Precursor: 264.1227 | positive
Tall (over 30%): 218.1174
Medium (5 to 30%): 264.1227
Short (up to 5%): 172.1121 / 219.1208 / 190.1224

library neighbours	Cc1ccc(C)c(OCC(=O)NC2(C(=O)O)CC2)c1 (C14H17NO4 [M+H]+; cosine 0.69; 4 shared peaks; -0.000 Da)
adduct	[M+H]+
candidate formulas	C14H17NO4 (-1.3 ppm), C9H18ClN5O2 (+2.0 ppm), C9H17F4NO3 (+3.7 ppm), C7H17N7O2S (-3.9 ppm), C15H18FNS (+3.9 ppm); 8 CHNOPSFCl formulas within 5 ppm
formula	C14H17NO4
fragments	218.1174 C13H16NO2+; 172.1121 C12H14N+
neutral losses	CH2O2 (formic acid (or H2O + CO)) to 218.1174
smiles	CC(O)(CN1C(=O)C(C)(C)c2ccccc21)C(=O)O
instrument	Orbitrap ID-X
collision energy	20% (normalized)
